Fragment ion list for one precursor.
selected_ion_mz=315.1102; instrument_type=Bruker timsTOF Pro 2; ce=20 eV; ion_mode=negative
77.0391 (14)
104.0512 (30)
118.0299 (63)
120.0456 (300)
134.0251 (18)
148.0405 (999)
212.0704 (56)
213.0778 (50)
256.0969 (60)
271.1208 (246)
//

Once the [M-H]- adduct is accounted for, M = 315.1102 + 1.0073 = 316.1175 Da.
49 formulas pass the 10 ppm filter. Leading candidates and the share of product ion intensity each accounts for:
C15H16N4O4 +1.0 ppm, 100%
C10H17ClN8O2 +3.7 ppm, 100%
C13H21N2O5P -4.2 ppm, 100%
C9H17N8O3P +4.3 ppm, 100%
C14H21ClN2O4 -4.8 ppm, 100%
Tied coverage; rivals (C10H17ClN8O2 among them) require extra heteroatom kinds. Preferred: C15H16N4O4, +1.0 ppm, RDBE 10.
Which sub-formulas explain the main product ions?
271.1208 C14H15N4O2-, loss of CO2
213.0778 C11H9N4O-, loss of C4H6O3
148.0405 C8H6NO2-, loss of C7H9N3O2
120.0456 C7H6NO-, loss of C8H9N3O3
118.0299 C7H4NO-, loss of C8H11N3O3
Rough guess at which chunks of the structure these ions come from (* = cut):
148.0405 *Cn1c(=O)oc2ccccc21
Assigned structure c1cn(CCOC)nc1NC(=O)Cn1c(=O)oc2ccccc21; molecular formula C15H16N4O4.
